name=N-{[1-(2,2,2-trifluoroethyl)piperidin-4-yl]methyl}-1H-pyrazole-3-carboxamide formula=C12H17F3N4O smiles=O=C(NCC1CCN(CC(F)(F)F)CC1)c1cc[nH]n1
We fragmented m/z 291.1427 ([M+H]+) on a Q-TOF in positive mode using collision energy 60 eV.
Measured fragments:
Low, ≤ 5 % | 76.0560, 79.0542, 150.0531, 151.0594, 178.0837
Mid, 5–30 % | 82.0653, 83.0112, 92.0305, 110.0215, 112.0376, 126.0530, 138.0525, 152.0693, 180.1001
High, > 30 % | 95.0245
